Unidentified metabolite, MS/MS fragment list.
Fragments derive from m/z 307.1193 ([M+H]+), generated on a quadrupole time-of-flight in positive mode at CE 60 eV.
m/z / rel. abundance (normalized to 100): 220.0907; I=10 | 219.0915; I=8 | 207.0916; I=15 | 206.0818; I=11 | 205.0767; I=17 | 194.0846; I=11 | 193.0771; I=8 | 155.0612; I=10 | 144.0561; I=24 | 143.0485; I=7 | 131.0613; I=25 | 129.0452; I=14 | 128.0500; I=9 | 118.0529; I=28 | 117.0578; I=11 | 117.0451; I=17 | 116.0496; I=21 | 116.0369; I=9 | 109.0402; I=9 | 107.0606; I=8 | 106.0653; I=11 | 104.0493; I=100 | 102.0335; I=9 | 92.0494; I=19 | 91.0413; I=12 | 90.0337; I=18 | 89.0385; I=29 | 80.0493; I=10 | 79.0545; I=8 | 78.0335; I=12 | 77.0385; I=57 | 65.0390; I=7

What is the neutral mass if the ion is [M+H]+? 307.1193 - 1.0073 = 306.1120 Da.
Candidates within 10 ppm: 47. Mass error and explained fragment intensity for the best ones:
C17H14N4O2 +1.1 ppm, 100%
C14H15FN4O3 -2.6 ppm, 93%
C10H11FN10O +6.2 ppm, 96%
Best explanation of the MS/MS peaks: C17H14N4O2 (+1.1 ppm, RDBE 13).
Identify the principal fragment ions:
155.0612 C10H7N2+, loss of C7H8N2O2
92.0494 C6H6N+, loss of C11H9N3O2
91.0413 C6H5N+, loss of C11H10N3O2
90.0337 C6H4N+, loss of C11H11N3O2
79.0545 C6H7+, loss of C11H8N4O2
78.0335 C5H4N+, loss of C12H11N3O2
77.0385 C6H5+, loss of C11H10N4O2; phenyl
Rough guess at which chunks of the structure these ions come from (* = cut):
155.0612 *c1cnc(-c2ccccc2)nc1*
79.0545 *c1ccccc1
77.0385 *c1ccccc1
Correct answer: Cn1nccc1C=Cc1nc(-c2ccccc2)ncc1C(=O)O with formula C17H14N4O2
